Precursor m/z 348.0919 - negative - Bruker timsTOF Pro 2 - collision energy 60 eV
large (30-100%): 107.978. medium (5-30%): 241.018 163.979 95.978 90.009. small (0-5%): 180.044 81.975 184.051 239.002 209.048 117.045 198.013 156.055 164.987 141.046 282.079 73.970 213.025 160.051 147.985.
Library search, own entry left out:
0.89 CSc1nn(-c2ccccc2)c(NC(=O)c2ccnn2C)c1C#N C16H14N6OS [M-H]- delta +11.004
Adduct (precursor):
[M-H]-
Candidate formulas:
C9H19Cl2F2N7O (-1.3 ppm), C18H15N5OS (-1.6 ppm), C12H17ClF5N3O (+3.3 ppm), C16H20N3O2PS (-6.3 ppm); 85 CHNOPSFCl formulas within 10 ppm
Give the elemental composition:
C18H15N5OS
Any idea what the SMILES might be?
CSc1nn(-c2ccccc2)c(NC(=O)c2ccnc(C)c2)c1C#N
